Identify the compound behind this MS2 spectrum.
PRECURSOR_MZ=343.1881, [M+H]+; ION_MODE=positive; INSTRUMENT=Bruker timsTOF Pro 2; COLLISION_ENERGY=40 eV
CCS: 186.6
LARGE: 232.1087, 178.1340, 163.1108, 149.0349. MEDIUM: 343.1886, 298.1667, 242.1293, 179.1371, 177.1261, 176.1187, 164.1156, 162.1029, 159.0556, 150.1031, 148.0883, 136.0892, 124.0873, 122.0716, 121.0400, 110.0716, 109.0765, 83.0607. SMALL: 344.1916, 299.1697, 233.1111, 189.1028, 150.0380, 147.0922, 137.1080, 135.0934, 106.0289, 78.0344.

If [M+H]+ is correct, the neutral compound is 343.1881 - 1.0073 = 342.1808 Da.
44 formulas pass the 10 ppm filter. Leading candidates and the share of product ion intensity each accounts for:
C17H22N6O2 +1.2 ppm, 93%
C14H23FN6O3 -2.2 ppm, 82%
C12H23ClN10 +3.7 ppm, 89%
C14H26N6O2S -8.7 ppm, 81%
Anyone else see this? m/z 298.1667 fits C16H20N5O+ from C17H22N6O2 but nothing from C12H23ClN10.
With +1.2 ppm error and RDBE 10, C17H22N6O2 fits the fragments better than the alternatives.
Observed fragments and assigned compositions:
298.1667 C16H20N5O+, loss of formamide (or NH3 + CO) (CH3NO)
232.1087 C12H14N3O2+, loss of C5H9N3
178.1340 C10H16N3+, loss of C7H7N3O2
150.1031 C8H12N3+, loss of C9H11N3O2
149.0349 C7H5N2O2+, loss of C10H18N4
124.0873 C6H10N3+, loss of C11H13N3O2
122.0716 C6H8N3+, loss of C11H15N3O2
121.0400 C6H5N2O+, loss of C11H18N4O
110.0716 C5H8N3+, loss of C12H15N3O2
Substructures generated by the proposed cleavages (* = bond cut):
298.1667 *c1ccc(C(=O)NC2CCCN(c3cc(C)nn3C)C2)cn1
178.1340 *C1CCCN(c2cc(C)nn2C)C1
149.0349 *C(=O)c1ccc(C(N)=O)nc1
121.0400 *c1ccc(C(N)=O)nc1
The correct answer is N5-[1-(1,3-dimethyl-1H-pyrazol-5-yl)piperidin-3-yl]pyridine-2,5-dicarboxamide, C17H22N6O2, SMILES Cc1cc(N2CCCC(NC(=O)c3ccc(C(N)=O)nc3)C2)n(C)n1.
Isomers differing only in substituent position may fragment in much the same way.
